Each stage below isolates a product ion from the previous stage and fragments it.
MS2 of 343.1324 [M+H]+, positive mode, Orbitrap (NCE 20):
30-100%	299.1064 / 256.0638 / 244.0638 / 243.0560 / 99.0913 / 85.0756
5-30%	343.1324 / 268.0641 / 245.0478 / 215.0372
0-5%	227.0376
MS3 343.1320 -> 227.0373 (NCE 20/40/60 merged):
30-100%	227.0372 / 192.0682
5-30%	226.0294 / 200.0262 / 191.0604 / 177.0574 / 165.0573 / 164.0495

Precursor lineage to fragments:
C18H20ClN4O+ -(C5H12N2O)-> C13H8ClN2+
Give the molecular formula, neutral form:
C18H19ClN4O
In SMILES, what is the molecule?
C[N+]1([O-])CCN(C2=Nc3cc(Cl)ccc3Nc3ccccc32)CC1
Can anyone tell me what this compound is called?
Clozapine N-oxide
